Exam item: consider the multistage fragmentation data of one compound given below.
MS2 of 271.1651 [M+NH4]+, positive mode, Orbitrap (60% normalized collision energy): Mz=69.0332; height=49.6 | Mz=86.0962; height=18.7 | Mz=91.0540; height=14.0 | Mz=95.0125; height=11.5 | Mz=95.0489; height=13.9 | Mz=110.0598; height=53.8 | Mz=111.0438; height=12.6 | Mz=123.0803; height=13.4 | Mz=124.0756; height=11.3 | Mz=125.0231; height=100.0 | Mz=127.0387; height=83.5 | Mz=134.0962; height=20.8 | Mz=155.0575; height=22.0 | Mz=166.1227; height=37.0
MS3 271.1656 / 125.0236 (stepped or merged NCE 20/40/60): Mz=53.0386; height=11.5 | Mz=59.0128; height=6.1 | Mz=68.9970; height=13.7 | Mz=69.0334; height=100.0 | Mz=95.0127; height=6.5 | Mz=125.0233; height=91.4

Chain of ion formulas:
C13H23N2O4+, minus C7H18N2O gives C6H5O3+
Give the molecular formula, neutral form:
C13H19NO4
Class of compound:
Pyrans / Pyranones and derivatives
Canonical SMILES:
CCC(C)C(NC(C)=O)c1cc(OC)cc(=O)o1
Which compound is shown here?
Campyrone A
